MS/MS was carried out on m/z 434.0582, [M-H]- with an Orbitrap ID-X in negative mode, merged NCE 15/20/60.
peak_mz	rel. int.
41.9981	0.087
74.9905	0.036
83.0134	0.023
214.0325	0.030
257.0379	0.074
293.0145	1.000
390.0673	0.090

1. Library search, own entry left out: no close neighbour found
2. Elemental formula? C19H18ClN3O5S
3. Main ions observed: 390.0673 C18H17ClN3O3S-, 293.0145 C13H10ClN2O2S-, 41.9981 CNO-
4. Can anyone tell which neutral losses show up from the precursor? CO2 (carbon dioxide) to 390.0673
5. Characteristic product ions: 41.9981 = cyanate
6. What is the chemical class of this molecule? Organic acids and derivatives > Carboxylic acids and derivatives > Amino acids, peptides, and analogues
7. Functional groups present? carboxylic acid; amide; lactam; thioether; benzene ring; aryl chloride
8. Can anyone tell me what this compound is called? cloxacillin
9. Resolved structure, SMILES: Cc1onc(-c2ccccc2Cl)c1C(=O)NC1C(=O)N2C1SC(C)(C)C2C(=O)O
